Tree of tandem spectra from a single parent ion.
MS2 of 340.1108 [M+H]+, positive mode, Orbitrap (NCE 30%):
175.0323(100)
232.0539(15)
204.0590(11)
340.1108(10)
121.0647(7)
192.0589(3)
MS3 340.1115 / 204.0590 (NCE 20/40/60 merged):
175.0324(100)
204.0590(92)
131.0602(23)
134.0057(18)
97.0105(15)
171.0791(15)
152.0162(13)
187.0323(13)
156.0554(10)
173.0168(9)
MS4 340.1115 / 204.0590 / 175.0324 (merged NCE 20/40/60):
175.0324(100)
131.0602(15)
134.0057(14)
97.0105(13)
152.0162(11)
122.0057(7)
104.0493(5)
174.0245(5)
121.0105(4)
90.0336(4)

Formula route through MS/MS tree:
C18H18N3O2S+, minus C8H8O2 gives C10H10N3S+, minus CH3N gives C9H7N2S+
Q: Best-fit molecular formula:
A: C18H17N3O2S
Q: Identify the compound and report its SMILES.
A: Cc1ccccc1OCC(=O)NCc1nccnc1-c1ccsc1
